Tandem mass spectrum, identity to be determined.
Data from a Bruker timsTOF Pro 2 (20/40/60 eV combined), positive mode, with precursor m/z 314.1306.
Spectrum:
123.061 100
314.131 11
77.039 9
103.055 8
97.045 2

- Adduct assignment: [M+H]+
- Composition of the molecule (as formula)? C17H16FN3O2
- Annotated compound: N-[(4-fluoro-3-methylphenyl)methyl]-5-(4-methoxyphenyl)-1,3,4-oxadiazol-2-amine
- Propose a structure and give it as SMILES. COc1ccc(-c2nnc(NCc3ccc(F)c(C)c3)o2)cc1
